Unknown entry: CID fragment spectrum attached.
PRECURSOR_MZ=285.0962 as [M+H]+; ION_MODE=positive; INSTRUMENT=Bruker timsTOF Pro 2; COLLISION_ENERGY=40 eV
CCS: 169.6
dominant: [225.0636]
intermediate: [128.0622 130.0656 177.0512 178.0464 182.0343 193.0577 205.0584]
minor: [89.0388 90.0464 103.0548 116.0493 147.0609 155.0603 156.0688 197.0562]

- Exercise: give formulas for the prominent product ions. 225.0636 C11H8F3N2+, 193.0577 C10H7F2N2+, 178.0464 C10H6F2N+
- How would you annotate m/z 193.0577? C10H7F2N2+
- Which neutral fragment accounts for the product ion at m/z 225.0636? CH4N2O
- Suggest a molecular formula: C12H11F3N4O
- Resolved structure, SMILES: NC(=O)NCc1ccc(-n2ccc(C(F)(F)F)n2)cc1
